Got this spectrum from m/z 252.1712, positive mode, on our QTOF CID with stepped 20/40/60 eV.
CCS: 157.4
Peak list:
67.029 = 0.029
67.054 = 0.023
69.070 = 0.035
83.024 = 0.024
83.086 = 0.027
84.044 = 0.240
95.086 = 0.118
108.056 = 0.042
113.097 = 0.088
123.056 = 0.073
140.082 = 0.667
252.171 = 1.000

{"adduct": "[M+H]+", "formula": "C13H21N3O2", "smiles": "COc1cc(C)nc(NC(C)C2CCOCC2)n1"}
